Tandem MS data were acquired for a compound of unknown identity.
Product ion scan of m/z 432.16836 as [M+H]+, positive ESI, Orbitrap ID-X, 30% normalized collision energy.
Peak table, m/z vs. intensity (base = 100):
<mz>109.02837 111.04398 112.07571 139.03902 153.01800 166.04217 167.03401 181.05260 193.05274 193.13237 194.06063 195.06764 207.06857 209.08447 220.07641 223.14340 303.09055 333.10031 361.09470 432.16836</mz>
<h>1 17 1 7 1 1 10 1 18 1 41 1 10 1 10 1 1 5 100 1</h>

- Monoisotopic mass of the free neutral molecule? 431.1612
- Determine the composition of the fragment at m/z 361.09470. C18H18ClN2O4+
- Neutral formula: C22H26ClN3O4
- What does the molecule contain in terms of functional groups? amide; tertiary amine; aniline nitrogen; benzene ring; piperazine; pyrrolidine; aryl chloride
- SMILES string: O=C(COc1coc(CN2CCN(c3cccc(Cl)c3)CC2)cc1=O)N1CCCC1
